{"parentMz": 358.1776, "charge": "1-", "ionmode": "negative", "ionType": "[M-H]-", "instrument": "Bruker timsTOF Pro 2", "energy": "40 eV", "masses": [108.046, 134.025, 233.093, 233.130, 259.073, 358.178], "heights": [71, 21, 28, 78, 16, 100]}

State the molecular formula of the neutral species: C19H25N3O4. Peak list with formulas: 259.073 C13H11N2O4-; 233.130 C13H17N2O2-; 233.093 C12H13N2O3-; 134.025 C7H4NO2-; 108.046 C6H6NO-. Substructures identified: amide, lactam, phenol, benzene ring. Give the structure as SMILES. CN1CC(C(=O)Nc2ccc(C(=O)NC3CCCCC3)c(O)c2)CC1=O.
